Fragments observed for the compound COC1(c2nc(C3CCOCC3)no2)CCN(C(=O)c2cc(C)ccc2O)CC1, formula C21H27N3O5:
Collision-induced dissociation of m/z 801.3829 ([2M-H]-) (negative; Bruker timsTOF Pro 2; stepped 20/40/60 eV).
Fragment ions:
m/z|intensidad|asignación
150.0564|6|C8H8NO2-
214.0879|3|C13H12NO2-
234.1254|7|C12H16N3O2-
283.0969|5|
368.1625|21|C20H22N3O4-
400.1890|100|C21H26N3O5-
Ion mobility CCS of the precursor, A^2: 281.1
